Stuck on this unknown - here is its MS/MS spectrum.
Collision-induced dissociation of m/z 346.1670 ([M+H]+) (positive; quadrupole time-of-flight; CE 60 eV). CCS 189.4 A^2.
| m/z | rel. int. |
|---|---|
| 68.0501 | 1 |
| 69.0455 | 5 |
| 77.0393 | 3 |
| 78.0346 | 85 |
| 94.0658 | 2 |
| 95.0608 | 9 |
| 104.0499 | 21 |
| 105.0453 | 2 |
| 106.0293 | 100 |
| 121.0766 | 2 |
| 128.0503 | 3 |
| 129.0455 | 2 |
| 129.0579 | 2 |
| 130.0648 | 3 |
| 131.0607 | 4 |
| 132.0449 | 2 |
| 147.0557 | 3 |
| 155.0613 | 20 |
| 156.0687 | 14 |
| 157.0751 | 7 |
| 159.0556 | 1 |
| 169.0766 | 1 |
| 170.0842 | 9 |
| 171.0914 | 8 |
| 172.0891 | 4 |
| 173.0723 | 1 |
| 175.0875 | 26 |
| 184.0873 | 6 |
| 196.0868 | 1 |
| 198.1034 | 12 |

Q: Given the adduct [M+H]+, what is the neutral mass? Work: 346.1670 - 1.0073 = 345.1597 Da.
Considering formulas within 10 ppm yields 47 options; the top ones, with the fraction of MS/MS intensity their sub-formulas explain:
C17H20FN5O2 -1.1 ppm, 100%
C20H19N5O +2.2 ppm, 100%
C18H24N3O2P -2.6 ppm, 100%
Result: C20H19N5O (+2.2 ppm, RDBE 14). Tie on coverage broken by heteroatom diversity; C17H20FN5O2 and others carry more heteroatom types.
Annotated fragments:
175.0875 C10H11N2O+, loss of C10H9N3
156.0687 C10H8N2+, loss of C10H12N3O
155.0613 C10H7N2+, loss of C10H13N3O
106.0293 C6H4NO+, loss of C14H16N4
78.0346 C5H4N+, loss of C15H16N4O
Fragment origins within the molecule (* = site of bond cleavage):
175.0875 *CCN(CC*)C(=O)c1ccncc1
156.0687 *c1ccnc(-c2ccccc2)n1
155.0613 *c1ccnc(-c2ccccc2)n1
106.0293 *C(=O)c1ccncc1
Conclusion: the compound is O=C(c1ccncc1)N1CCN(c2ccnc(-c3ccccc3)n2)CC1, formula C20H19N5O.
Alternative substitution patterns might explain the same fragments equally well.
